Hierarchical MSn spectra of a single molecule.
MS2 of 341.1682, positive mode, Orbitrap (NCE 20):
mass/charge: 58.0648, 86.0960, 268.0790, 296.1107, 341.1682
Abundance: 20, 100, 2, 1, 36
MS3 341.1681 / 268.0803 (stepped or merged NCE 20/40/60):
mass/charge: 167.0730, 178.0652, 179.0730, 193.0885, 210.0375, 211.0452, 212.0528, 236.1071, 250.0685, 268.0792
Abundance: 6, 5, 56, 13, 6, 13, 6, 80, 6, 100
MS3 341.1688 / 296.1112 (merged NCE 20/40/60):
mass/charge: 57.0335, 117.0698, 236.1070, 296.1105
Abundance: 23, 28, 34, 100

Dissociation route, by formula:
C20H25N2OS+, minus C4H11N gives C16H14NOS+
C20H25N2OS+, minus C2H7N gives C18H18NOS+
- What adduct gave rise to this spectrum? [M+H]+
- Assigned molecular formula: C20H24N2OS
- Chemical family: Benzothiazines / Phenothiazines
- Any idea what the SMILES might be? CCC(=O)c1ccc2c(c1)N(CCCN(C)C)c1ccccc1S2
- Title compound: Propionylpromazine
